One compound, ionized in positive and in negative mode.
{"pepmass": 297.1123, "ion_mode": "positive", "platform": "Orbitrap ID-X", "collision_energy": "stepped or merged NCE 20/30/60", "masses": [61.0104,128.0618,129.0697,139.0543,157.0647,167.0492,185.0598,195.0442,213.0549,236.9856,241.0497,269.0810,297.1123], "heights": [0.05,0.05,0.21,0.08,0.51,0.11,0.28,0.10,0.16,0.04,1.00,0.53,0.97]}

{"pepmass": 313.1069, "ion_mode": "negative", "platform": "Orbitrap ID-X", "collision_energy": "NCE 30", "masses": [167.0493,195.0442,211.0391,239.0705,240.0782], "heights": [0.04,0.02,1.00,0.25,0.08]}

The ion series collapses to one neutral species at 314.1156 from 297.1123 as [M+H-H2O]+; 314.1142 from 313.1069 as [M-H]-.
formula	C18H18O5
fragments	from the [M+H-H2O]+ precursor, 269.0810 C16H13O4+, 241.0497 C14H9O4+, 213.0549 C13H9O3+, 195.0442 C13H7O2+
smiles	c1ccc(C(=O)O)c(C(=O)c2ccc(OCC)c(OCC)c2)c1
name	2-(3,4-diethoxybenzoyl)benzoic Acid
